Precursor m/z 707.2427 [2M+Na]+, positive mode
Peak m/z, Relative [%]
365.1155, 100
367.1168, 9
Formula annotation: C16H18N6OS
Instrument: Bruker timsTOF Pro 2
CE: stepped 20/40/60 eV
CCS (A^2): 257.4
